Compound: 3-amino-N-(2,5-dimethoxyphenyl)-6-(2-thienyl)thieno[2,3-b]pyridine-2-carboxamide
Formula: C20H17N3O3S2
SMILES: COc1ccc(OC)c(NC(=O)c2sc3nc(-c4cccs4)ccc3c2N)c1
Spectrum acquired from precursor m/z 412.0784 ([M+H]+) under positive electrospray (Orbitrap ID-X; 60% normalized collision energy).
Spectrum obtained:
```
231.0044 (100) [C11H7N2S2+],
258.9990 (52) [C12H7N2OS2+],
203.9934 (33),
187.0322 (9),
149.0292 (6)
```
